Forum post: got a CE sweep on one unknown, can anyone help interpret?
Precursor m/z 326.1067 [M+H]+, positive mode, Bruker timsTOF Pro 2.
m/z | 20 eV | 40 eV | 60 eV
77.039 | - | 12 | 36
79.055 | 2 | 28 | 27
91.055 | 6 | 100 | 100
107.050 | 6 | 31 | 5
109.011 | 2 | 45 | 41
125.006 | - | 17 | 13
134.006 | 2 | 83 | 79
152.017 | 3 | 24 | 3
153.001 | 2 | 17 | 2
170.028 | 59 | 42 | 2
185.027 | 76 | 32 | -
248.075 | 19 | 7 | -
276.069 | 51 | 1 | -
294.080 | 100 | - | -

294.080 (C14H16NO4S+) is most intense at low collision energy but is overtaken by 91.055 (C7H7+) at high collision energy.
fragments: 294.080 C14H16NO4S+, 276.069 C14H14NO3S+, 248.075 C13H14NO2S+, 185.027 C8H9O3S+, 170.028 C7H8NO2S+, 153.001 C7H5O2S+, 152.017 C7H6NOS+, 125.006 C6H5OS+
formula: C15H19NO5S
smiles: COCc1ccccc1S(=O)(=O)N1C2CCC1C(C(=O)O)C2
